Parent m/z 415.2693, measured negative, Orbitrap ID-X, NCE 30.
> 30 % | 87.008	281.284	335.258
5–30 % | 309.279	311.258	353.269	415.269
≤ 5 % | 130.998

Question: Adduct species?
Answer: [M-H]-
Question: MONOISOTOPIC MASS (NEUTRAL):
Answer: 416.2774
Question: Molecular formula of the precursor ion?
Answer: C22H39O7-
Question: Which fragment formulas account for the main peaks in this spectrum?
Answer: 353.269 C21H37O4-, 335.258 C21H35O3-, 311.258 C19H35O3-, 309.279 C20H37O2-, 281.284 C19H37O-, 130.998 C4H3O5-, 87.008 C3H3O3-
Question: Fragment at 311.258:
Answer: C19H35O3-
Question: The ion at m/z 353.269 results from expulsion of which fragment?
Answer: CH2O3
Question: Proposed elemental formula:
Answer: C22H40O7
Question: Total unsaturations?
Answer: 3
Question: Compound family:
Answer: Organic acids and derivatives > Carboxylic acids and derivatives
Question: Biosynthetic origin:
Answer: Fatty acids; Fatty Acids and Conjugates; Dicarboxylic acids
Question: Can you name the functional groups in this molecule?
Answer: carboxylic acid, alcohol, long alkyl chain
Question: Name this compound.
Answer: Agaric acid
Question: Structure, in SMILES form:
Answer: CCCCCCCCCCCCCCCCC(C(=O)O)C(O)(CC(=O)O)C(=O)O
